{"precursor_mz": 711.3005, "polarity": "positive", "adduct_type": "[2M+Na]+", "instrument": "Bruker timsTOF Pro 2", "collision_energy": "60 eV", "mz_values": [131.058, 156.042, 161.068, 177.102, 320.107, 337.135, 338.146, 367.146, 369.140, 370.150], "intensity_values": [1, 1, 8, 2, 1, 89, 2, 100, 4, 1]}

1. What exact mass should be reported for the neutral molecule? 344.1558
2. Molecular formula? C19H24N2O2S
3. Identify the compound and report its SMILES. CC(C)(C)c1ccc(SCC(=O)NC(CO)c2ccccn2)cc1
4. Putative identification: 2-[(4-tert-butylphenyl)sulfanyl]-N-[2-hydroxy-1-(pyridin-2-yl)ethyl]acetamide
